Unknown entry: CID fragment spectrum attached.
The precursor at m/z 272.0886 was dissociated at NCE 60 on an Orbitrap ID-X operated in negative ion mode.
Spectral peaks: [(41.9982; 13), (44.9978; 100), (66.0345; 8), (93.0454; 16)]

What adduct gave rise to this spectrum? [M+HCOO]-. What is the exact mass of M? 227.0906. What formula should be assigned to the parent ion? C10H14N3O6-. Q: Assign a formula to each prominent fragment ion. 93.0454 C5H5N2-, 41.9982 CNO-. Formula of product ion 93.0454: C5H5N2-. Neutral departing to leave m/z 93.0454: C5H9NO6. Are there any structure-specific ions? 41.9982 = cyanate. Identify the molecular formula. C9H13N3O4. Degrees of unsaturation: 5. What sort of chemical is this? Pyrimidine 2-deoxyribonucleosides. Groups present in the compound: alcohol, pyrimidine. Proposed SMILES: C1C(O)C(CO)OC1n1ccc(N)nc1=O.
